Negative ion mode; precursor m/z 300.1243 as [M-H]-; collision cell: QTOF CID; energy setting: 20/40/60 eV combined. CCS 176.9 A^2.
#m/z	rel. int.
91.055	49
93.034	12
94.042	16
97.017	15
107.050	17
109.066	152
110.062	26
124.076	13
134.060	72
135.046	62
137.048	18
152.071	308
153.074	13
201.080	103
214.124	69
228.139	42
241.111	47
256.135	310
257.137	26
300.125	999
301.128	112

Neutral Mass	301.1314
Formula	C17H19NO4
Fragments	256.135 C16H18NO2-, 152.071 C8H10NO2-, 109.066 C7H9O-
Neutral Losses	CO2 (carbon dioxide) to 256.135
Rdbe	9
Smiles	c1(C(=O)O)ccc(CCNC(=O)c2ccoc2C(C)C)cc1
